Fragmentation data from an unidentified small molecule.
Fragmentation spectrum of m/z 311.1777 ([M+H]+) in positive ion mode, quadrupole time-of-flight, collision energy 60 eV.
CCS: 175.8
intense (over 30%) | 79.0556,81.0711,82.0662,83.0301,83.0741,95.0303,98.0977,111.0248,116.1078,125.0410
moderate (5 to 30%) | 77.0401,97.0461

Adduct [M+H]+ -> M = 311.1777 - 1.0073 = 310.1704 Da
For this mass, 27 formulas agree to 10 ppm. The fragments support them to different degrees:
C13H24F2N2O4 0.0 ppm, 60%
C16H23FN2O3 +3.7 ppm, 80%
C11H24ClFN6O +6.5 ppm, 58%
C11H21F3N6O -8.0 ppm, 67%
C9H20F2N8O2 +8.7 ppm, 67%
C16H23FN2O3 accounts for the largest share of fragment intensity and is selected (+3.7 ppm, RDBE 6).
So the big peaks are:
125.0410 C7H6FO+, loss of C9H18N2O2
116.1078 C6H14NO+, loss of C10H10FNO2
111.0248 C6H4FO+, loss of C10H20N2O2
98.0977 C6H12N+, loss of C10H12FNO3
95.0303 C6H4F+, loss of C10H20N2O3
83.0301 C5H4F+, loss of C11H20N2O3
81.0711 C6H9+, loss of C10H15FN2O3
Assign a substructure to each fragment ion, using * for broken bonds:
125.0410 *COc1ccc(F)cc1
116.1078 *N1CCC(C)C1CO
111.0248 *Oc1ccc(F)cc1
98.0977 *CC1C(C)CCN1*
Compound: CC(COc1ccc(F)cc1)NC(=O)N1CCC(C)C1CO; Formula: C16H23FN2O3
